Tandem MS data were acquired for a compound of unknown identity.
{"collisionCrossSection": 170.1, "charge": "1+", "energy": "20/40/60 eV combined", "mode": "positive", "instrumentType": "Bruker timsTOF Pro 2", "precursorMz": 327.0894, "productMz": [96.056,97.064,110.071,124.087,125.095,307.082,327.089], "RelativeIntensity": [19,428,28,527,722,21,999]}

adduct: [M+H]+
neutral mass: 326.0813
fragments: 125.095 C6H11N3+, 124.087 C6H10N3+, 97.064 C4H7N3+
formula: C14H13F3N4S
rdbe: 9
groups: nitrile, thioether, benzene ring, trifluoromethyl
smiles: CCn1c(C)nnc1CSc1ccc(C#N)c(C(F)(F)F)c1
